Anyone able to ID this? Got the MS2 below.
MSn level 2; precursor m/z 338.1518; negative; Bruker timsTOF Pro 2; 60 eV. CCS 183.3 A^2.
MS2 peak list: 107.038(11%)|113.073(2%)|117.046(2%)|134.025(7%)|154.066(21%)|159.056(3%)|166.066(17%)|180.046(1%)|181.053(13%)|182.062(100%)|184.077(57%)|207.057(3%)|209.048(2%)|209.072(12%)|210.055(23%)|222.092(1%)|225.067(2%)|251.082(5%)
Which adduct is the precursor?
[M-H]-
Q: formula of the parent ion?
C19H20N3O3-
Empirical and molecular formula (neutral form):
C19H21N3O3
Substructure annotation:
amide; lactam; methoxy; aniline nitrogen; benzene ring
Structure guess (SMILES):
COc1ccccc1Nc1ccccc1C(=O)NC1CCC(=O)NC1
Name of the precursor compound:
2-[(2-methoxyphenyl)amino]-N-(6-oxopiperidin-3-yl)benzamide
